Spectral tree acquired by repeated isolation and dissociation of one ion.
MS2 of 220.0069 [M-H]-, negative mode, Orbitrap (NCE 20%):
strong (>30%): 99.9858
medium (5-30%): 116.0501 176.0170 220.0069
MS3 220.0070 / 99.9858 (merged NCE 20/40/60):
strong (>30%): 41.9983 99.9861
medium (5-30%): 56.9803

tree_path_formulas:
C10H6NO3S-, minus C7H4O2 gives C3H2NOS-
1. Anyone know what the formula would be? C10H7NO3S
2. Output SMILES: O=C(O)c1cccc(Oc2nccs2)c1
